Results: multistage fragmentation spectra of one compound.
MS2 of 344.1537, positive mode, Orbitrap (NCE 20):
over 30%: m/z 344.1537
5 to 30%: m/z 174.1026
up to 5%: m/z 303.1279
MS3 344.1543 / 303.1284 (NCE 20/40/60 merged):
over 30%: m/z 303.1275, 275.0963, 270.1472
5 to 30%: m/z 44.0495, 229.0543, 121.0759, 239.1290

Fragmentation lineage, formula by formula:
C17H22N5OS+, minus C2H3N gives C15H19N4OS+
1. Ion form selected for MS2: [M+H]+
2. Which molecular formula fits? C17H21N5OS
3. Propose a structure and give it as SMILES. Cc1nc(C)c(C(=O)N(C)C2CN(c3cc4c(nn3)CCC4)C2)s1
